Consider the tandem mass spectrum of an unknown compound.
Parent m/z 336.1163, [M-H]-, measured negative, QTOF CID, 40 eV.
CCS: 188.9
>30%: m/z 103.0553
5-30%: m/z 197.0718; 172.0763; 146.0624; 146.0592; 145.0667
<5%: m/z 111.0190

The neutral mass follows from [M-H]- as 336.1163 + 1.0073 = 337.1236 Da.
A 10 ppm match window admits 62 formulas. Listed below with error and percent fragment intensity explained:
C16H17F2N3O3 -0.7 ppm, 100%
C11H18ClF2N7O +1.9 ppm, 100%
C19H16FN3O2 +2.7 ppm, 100%
C11H15N9O4 -3.3 ppm, 100%
C9H14F3N9O2 +3.9 ppm, 100%
Equally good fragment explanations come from C19H16FN3O2 and C11H15N9O4. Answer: C19H16FN3O2, with +2.7 ppm error and RDBE 13.
Observed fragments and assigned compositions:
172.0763 C11H10NO-, loss of C8H5FN2O
146.0592 C9H8NO-, loss of C10H7FN2O
103.0553 C8H7-, loss of C11H8FN3O2
Which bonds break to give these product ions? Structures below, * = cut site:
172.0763 *C(C)NC(=O)c1ccc(C=C)cc1
146.0592 *NC(=O)c1ccc(C=C)cc1
103.0553 *c1ccc(C=C)cc1
So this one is 4-ethenyl-N-{1-[3-(3-fluorophenyl)-1,2,4-oxadiazol-5-yl]ethyl}benzamide, C19H16FN3O2, with SMILES C=Cc1ccc(C(=O)NC(C)c2nc(-c3cccc(F)c3)no2)cc1.
